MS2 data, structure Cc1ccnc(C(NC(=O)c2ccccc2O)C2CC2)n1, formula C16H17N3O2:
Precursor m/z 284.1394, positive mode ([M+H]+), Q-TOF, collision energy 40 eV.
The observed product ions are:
strong (>30%): 121.0293 [C7H5O2+] 132.0694 [C8H8N2+] 145.0773 [C9H9N2+] 147.0927 [C9H11N2+]
medium (5-30%): 131.0618 [C8H7N2+]
weak (<5%): 93.0350 [C6H5O+] 122.0722 [C6H8N3+] 164.1196 [C9H14N3+]
